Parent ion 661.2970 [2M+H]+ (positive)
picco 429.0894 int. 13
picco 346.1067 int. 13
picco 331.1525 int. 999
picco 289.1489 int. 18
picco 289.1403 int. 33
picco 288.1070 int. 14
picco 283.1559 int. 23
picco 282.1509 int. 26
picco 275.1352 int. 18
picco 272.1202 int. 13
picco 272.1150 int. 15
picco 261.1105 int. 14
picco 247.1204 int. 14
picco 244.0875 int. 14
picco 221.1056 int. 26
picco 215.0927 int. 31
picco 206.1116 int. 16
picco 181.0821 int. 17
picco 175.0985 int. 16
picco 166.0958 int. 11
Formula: C15H18N6O3. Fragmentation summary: 331.1525 C15H19N6O3+; 289.1403 C13H17N6O2+; 215.0927 C11H11N4O+. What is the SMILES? Cc1nc(C2CCCN(c3c(C#N)c(=O)n(C)c(=O)n3C)C2)no1. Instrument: Bruker timsTOF Pro 2. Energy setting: stepped 20/40/60 eV. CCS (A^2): 235.8.
